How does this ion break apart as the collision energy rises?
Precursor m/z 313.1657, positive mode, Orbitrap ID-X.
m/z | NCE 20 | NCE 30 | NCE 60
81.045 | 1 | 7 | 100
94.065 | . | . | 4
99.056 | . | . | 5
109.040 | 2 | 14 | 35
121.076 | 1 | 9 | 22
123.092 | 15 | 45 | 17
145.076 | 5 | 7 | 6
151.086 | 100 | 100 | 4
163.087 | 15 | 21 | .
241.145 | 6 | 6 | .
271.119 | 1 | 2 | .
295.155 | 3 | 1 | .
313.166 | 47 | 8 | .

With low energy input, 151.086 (C8H11N2O+) is the prominent product ion; with high energy input, 81.045 (C4H5N2+) is.
Precursor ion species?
[M+H]+
Formula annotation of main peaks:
163.087 C9H11N2O+; 151.086 C8H11N2O+; 123.092 C7H11N2+; 121.076 C7H9N2+; 109.040 C5H5N2O+; 81.045 C4H5N2+
Proposed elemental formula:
C17H20N4O2
Write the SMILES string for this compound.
CC(C)n1ccc(CC(=O)N2CCC(=O)Nc3ccccc32)n1
